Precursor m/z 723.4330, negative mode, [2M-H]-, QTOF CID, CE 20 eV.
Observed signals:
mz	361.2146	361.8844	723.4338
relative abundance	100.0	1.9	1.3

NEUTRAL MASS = 362.2206
FORMULA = C20H30N2O4
